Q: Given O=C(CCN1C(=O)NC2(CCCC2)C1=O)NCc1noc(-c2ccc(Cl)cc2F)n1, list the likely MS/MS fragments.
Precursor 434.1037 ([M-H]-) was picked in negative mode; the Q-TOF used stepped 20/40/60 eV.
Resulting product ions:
108.9844 | 6 <C6H2Cl->
128.9910 | 23 <C6H3ClF->
148.9911 | 9 <C7H2ClN2->
153.0667 | 5 <C7H9N2O2->
176.9853 | 5 <C8H2ClN2O->
196.9924 | 100 <C8H3ClFN2O->
219.9927 | 2
414.0972 | 5 <C19H17ClN5O4->
434.1037 | 21 <C19H18ClFN5O4->
CCS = 217.1
